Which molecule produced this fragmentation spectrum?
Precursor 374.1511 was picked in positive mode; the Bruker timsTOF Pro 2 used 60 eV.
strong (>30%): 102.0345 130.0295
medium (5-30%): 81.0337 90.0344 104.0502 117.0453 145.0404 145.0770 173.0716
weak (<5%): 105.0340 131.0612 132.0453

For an [M+H]+ ion, the uncharged species has mass 374.1511 - 1.0073 = 373.1438 Da.
Mass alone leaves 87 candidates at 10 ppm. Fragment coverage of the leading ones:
C19H20FN3O4 +0.1 ppm, 100%
C15H19N9OS +1.3 ppm, 100%
C22H19N3O3 +3.2 ppm, 100%
Tied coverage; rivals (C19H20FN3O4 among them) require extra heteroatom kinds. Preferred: C22H19N3O3, +3.2 ppm, RDBE 15.
Candidate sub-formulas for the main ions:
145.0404 C8H5N2O+, loss of C14H15NO2
130.0295 C8H4NO+, loss of C14H16N2O2
104.0502 C7H6N+, loss of C15H14N2O3
102.0345 C7H4N+, loss of C15H16N2O3
81.0337 C5H5O+, loss of C17H15N3O2
Which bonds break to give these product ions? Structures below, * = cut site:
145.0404 *c1nn(*)c(=O)c2ccccc12
130.0295 *CN(C(*)=O)c1ccccc1
104.0502 *CN(*)c1ccccc1
102.0345 *CN(*)c1ccccc1
With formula C22H19N3O3, the structure that explains the spectrum is CCn1nc(C(=O)N(Cc2ccco2)c2ccccc2)c2ccccc2c1=O.
